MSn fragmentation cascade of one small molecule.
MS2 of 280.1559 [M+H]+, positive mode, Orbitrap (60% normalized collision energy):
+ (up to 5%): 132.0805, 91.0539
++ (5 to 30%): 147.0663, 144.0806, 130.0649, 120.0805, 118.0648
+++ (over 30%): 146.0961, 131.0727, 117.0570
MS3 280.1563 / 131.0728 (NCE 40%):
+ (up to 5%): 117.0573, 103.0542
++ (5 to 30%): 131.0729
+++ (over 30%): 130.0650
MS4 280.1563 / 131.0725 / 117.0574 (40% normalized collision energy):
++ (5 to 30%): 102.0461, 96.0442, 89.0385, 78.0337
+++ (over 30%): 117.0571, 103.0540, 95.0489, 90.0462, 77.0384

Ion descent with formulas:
C16H18N5+, minus C7H9N4 gives C9H9N+, minus CH2 gives C8H7N+
{"formula": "C16H17N5", "smiles": "n1cnc2[nH]ccc2c1N1CCC(c2ccccn2)CC1"}
